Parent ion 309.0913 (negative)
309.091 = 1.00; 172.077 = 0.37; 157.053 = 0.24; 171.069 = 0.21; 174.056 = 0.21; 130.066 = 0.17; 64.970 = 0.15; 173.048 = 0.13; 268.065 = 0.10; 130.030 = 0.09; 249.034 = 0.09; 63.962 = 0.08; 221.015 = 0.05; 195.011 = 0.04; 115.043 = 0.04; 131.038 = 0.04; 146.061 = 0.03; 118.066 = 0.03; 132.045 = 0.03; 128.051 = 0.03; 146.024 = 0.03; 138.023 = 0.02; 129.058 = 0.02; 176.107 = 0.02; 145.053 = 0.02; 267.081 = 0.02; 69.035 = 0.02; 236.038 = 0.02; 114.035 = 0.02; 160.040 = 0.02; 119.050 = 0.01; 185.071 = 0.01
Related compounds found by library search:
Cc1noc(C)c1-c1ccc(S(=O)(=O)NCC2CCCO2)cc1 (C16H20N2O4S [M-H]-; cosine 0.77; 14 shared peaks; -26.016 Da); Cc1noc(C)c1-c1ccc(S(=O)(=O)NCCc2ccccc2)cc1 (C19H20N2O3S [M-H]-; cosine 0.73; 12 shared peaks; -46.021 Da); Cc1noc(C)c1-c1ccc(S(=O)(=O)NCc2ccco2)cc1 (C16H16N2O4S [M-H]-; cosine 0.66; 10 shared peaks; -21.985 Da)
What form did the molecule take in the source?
[M-H]-
Formula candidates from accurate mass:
C14H18N2O4S (-0.5 ppm), C13H20ClFO5 (+0.8 ppm), C14H24ClFS2 (-2.0 ppm), C15H11FN6O (+2.4 ppm), C9H13F3N6O3 (-5.0 ppm); 27 CHNOPSFCl formulas within 5 ppm
What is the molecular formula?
C14H18N2O4S
Q: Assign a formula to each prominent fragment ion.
249.034 C11H9N2O3S-; 172.077 C11H10NO-; 130.066 C9H8N-; 64.970 HO2S-; 63.962 O2S-
Give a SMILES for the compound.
c1cc(-c2c(C)noc2C)ccc1S(=O)(=O)NCCOC
What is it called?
4-(3,5-DIMETHYL-1,2-OXAZOL-4-YL)-N-(2-METHOXYETHYL)BENZENE-1-SULFONAMIDE
Instrument:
Orbitrap ID-X, MSn scans merged into one pseudo-MS2
Collision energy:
merged NCE 20/40/45/60
